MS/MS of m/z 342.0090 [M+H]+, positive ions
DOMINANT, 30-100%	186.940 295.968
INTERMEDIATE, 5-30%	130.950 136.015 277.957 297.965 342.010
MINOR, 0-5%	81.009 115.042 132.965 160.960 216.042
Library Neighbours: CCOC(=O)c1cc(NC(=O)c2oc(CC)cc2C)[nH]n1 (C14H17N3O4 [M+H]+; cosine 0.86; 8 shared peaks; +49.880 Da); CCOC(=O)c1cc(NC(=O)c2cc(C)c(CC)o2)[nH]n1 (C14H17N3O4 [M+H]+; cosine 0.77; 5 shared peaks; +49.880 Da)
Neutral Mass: 341.0011
Formula: C12H12BrN3O4
Fragments: 295.968 C10H7BrN3O3+; 277.957 C10H5BrN3O2+; 216.042 C10H6N3O3+; 186.940 C6H4BrO2+; 136.015 C5H2N3O2+; 132.965 C4H6Br+; 130.950 C4H4Br+
Smiles: CCOC(=O)c1cc(NC(=O)c2oc(Br)cc2C)[nH]n1
Name: ethyl 5-(5-bromo-3-methylfuran-2-amido)-1H-pyrazole-3-carboxylate
Instrument: Bruker timsTOF Pro 2
Collision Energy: 20/40/60 eV combined
Ccs: 172.1
